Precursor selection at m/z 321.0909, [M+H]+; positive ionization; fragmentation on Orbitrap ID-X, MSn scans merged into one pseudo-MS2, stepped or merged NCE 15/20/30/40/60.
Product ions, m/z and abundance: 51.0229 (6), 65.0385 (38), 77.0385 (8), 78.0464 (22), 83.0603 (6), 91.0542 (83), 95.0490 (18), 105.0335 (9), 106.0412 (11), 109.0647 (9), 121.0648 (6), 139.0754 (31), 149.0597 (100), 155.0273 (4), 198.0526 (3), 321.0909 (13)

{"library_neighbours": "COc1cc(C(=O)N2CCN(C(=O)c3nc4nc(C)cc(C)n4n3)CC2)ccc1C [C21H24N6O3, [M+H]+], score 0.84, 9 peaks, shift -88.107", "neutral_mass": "320.0831", "formula": "C15H16N2O4S", "precursor_ion": "C15H17N2O4S+", "smiles": "COc1cc(C(=O)NCc2nc(C)c(C(=O)O)s2)ccc1C"}
